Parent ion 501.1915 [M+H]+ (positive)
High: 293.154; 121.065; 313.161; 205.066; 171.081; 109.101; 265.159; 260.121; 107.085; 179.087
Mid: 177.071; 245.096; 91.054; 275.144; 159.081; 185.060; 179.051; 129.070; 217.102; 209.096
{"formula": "C25H31F3O5S", "class": "Steroids and steroid derivatives / Steroid esters", "smiles": "CCC(=O)OC1(C(=O)SCF)C(C)CC2C3CC(F)C4=CC(=O)C=CC4(C)C3(F)C(O)CC21C", "name": "Fluticasone propionate", "instrument": "Orbitrap ID-X, MSn scans merged into one pseudo-MS2", "collision_energy": "NCE 15/20/40/60 merged"}
